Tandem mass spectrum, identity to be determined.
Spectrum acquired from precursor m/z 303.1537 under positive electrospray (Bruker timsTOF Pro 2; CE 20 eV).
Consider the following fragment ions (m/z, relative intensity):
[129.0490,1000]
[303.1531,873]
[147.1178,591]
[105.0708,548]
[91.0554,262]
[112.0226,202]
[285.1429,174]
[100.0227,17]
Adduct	[M+H]+
Formula	C17H22N2OS
Smiles	CCC(C)C(C(=O)NCCc1cscn1)c1ccccc1
